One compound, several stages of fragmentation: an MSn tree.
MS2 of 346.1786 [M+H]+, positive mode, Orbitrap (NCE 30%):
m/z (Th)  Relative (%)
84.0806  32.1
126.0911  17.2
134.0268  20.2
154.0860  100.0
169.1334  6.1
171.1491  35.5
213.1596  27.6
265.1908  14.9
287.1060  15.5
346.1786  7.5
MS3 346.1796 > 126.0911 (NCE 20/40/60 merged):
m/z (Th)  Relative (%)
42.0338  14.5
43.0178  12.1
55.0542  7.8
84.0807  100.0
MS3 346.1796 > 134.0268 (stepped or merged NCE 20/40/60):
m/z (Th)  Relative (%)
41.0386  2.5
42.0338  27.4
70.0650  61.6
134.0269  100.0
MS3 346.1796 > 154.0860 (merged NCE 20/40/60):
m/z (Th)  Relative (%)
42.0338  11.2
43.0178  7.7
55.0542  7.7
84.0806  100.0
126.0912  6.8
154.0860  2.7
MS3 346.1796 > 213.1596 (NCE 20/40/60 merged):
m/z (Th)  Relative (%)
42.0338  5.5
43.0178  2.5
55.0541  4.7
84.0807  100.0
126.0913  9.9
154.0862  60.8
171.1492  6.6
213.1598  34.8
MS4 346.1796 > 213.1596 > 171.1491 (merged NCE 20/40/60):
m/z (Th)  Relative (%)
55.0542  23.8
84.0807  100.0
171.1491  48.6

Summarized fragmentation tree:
C15H28N3O4S+ -(C8H16N2O3S)-> C7H12NO+
C15H28N3O4S+ -(C11H20N2O2)-> C4H8NO2S+
C15H28N3O4S+ -(C7H16N2O2S)-> C8H12NO2+
C15H28N3O4S+ -(C4H7NO2S)-> C11H21N2O2+ -(C2H2O)-> C9H19N2O+
{"formula": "C15H27N3O4S", "smiles": "CC(C)N1C(=O)CN(C(=O)CC2(C)CCS(=O)(=O)N2)CC1(C)C"}
